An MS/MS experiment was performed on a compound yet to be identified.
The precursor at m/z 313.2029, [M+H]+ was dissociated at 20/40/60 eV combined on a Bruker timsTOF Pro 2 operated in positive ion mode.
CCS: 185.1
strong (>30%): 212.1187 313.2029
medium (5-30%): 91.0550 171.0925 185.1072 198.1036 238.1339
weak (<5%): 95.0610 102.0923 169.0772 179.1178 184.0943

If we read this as [M+H]+, the neutral should be 313.2029 - 1.0073 = 312.1956 Da.
We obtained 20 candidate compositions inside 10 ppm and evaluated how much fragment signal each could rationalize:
C18H24N4O +2.0 ppm, 96%
C8H22F2N10O +3.2 ppm, 76%
C16H29N2O2P -3.3 ppm, 74%
C10H28N6O3S +4.0 ppm, 81%
C11H21FN10 +6.9 ppm, 81%
Anyone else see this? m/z 102.0923 fits C5H12NO+ from C18H24N4O but nothing from C11H21FN10.
Formula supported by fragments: C18H24N4O, +2.0 ppm, RDBE 9.
Subformula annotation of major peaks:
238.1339 C15H16N3+, loss of C3H9NO
212.1187 C13H14N3+, loss of C5H11NO
198.1036 C12H12N3+, loss of C6H13NO
171.0925 C11H11N2+, loss of C7H14N2O
169.0772 C11H9N2+, loss of C7H16N2O
95.0610 C5H7N2+, loss of C13H18N2O
91.0550 C7H7+, loss of C11H18N4O; benzyl/tropylium
Structure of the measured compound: 3-[4-(2-benzylpyrimidin-4-yl)piperazin-1-yl]propan-1-ol, C18H24N4O, OCCCN1CCN(c2ccnc(Cc3ccccc3)n2)CC1.
Closely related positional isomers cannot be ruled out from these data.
